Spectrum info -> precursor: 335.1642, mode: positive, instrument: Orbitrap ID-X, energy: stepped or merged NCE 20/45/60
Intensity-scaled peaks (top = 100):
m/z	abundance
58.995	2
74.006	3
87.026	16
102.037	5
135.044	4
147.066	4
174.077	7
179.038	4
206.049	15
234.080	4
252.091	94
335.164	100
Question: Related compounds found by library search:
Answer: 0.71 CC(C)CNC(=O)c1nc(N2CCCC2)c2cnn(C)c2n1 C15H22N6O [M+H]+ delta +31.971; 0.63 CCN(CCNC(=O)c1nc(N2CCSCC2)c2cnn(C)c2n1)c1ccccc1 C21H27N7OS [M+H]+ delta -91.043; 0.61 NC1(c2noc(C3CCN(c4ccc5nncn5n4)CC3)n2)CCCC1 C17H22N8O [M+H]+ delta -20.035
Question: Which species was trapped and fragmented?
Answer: [M+H]+
Question: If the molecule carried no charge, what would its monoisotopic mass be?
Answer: 334.1576
Question: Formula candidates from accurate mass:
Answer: C13H24FN4O3P (-0.2 ppm), C14H24ClFN4O2 (-0.8 ppm), C15H22N6OS (-2.0 ppm), C9H21F3N6O4 (-2.1 ppm), C15H19FN6O2 (+4.7 ppm); 22 CHNOPSFCl formulas within 5 ppm
Question: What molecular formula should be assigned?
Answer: C15H22N6OS
Question: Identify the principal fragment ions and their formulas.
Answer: 234.080 C10H12N5S+; 206.049 C8H8N5S+; 174.077 C8H8N5+; 102.037 C4H8NS+; 87.026 C4H7S+
Question: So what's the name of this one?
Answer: N,N-DIETHYL-1-METHYL-4-(THIOMORPHOLIN-4-YL)-1H-PYRAZOLO[3,4-D]PYRIMIDINE-6-CARBOXAMIDE
Question: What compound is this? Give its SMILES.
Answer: CCN(CC)C(=O)c1nc(N2CCSCC2)c2cnn(C)c2n1
